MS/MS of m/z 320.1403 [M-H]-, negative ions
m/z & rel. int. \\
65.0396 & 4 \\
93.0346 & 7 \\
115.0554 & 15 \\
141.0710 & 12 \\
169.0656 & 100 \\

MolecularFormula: C19H19N3O2
Proposed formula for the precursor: C19H18N3O2-
Any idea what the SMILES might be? Cc1cc(C(=O)NCCOc2ccccc2-c2ccccc2)n[nH]1
Which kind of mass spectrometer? Orbitrap ID-X, MSn scans merged into one pseudo-MS2
Collision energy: merged NCE 15/20/40/60
